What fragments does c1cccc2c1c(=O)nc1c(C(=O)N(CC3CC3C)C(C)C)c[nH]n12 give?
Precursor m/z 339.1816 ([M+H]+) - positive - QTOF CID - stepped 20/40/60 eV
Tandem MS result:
102.035;31 128.144;36 130.030;102 157.041;37 184.051;84
212.046;999 271.119;61
